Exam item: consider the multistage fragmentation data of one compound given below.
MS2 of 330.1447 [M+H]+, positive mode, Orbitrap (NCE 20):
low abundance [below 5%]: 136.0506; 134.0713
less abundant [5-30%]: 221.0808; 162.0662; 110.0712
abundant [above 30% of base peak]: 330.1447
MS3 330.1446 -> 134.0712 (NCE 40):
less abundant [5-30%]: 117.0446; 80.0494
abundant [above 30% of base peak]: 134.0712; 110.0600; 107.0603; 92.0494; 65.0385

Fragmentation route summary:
C17H20N3O4+ -(C10H12O4)-> C7H8N3+
Q: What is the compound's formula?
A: C17H19N3O4
Q: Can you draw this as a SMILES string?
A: COc1cc(C2CC(=O)c3cnc(N)nc3C2)cc(OC)c1OC
